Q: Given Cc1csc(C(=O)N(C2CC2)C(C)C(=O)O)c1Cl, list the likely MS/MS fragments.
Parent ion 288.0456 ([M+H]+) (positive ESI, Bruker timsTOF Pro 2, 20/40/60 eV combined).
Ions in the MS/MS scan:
78.9409 0.02; 84.0815 0.05; 87.0003 0.05; 130.9726 0.05; 158.9681 1.00
Ion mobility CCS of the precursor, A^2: 155.5
